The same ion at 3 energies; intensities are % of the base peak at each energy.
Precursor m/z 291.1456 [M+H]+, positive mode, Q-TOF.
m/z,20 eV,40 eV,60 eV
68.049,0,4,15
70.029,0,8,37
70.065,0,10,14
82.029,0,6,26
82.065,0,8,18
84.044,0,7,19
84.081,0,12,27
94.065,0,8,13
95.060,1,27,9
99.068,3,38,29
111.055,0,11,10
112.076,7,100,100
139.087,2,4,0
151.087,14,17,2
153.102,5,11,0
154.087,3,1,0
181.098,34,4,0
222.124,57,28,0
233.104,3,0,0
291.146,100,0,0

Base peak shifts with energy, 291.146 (C14H19N4O3+) first, then 112.076 (C6H10NO+) at the top of the ramp.
Q: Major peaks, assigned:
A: 222.124 C11H16N3O2+, 181.098 C9H13N2O2+, 153.102 C8H13N2O+, 151.087 C8H11N2O+, 112.076 C6H10NO+, 111.055 C5H7N2O+, 95.060 C5H7N2+, 94.065 C6H8N+
Q: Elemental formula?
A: C14H18N4O3
Q: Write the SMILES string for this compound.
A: N1(Cc2ccon2)CC(C)OC(c2nc(C3CC3)no2)C1
